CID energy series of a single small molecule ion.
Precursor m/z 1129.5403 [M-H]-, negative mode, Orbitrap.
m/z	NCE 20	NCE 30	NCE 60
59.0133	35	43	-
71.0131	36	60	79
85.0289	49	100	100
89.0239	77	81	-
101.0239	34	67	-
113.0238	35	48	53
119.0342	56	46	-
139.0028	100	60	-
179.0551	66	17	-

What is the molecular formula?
C55H86O24
Natural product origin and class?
Terpenoids / Triterpenoids
Give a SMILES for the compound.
CC=C(C)C(=O)OC1C(O)C2(COC(C)=O)C(O)CC3(C)C(=CCC4C5(C)CCC(OC6OC(C(=O)O)C(OC7OC(CO)C(O)C(O)C7O)C(O)C6OC6OC(CO)C(O)C(O)C6O)C(C)(CO)C5CCC43C)C2CC1(C)C
